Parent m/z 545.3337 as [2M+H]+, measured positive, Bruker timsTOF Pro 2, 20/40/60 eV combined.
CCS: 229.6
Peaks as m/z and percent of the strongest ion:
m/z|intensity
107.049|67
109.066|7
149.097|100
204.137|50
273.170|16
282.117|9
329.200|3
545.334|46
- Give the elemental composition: C15H20N4O
- Detected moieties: tertiary amine, benzene ring
- Structure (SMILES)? CC(C)Oc1ccccc1CN1CC(n2ccnn2)C1
